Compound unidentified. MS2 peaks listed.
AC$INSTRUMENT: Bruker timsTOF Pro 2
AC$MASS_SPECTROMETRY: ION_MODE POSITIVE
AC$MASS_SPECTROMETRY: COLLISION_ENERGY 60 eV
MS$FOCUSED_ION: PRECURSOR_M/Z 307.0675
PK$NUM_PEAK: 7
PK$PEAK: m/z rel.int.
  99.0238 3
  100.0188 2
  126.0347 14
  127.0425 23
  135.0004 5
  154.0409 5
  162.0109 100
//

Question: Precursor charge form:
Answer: [M+H]+
Question: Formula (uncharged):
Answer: C15H15ClN2OS
Question: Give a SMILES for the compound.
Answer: O=C(c1ccc2ccc(Cl)cc2n1)N1CCCSCC1
